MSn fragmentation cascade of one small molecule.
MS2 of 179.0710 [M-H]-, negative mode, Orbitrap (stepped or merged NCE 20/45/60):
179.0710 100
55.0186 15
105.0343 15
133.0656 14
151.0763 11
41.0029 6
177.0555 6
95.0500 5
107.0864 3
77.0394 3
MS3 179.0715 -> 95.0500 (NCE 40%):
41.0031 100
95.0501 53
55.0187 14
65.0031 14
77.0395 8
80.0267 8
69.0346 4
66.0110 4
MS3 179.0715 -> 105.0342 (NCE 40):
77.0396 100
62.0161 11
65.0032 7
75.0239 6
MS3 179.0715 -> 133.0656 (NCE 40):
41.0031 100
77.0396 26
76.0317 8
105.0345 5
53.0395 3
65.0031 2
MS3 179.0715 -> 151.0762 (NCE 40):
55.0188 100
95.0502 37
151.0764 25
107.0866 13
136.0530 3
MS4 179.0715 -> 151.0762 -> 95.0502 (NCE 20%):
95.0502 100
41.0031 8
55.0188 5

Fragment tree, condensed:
C10H11O3- -(C4H4O2)-> C6H7O-
C10H11O3- -(C3H6O2)-> C7H5O-
C10H11O3- -(CH2O2)-> C9H9O-
C10H11O3- -(CO)-> C9H11O2- -(C3H4O)-> C6H7O-
formula	C10H12O3
smiles	CCc1cc(O)c(C)c(O)c1C=O
name	6-ethyl-2,4-dihydroxy-3-methylbenzaldehyde
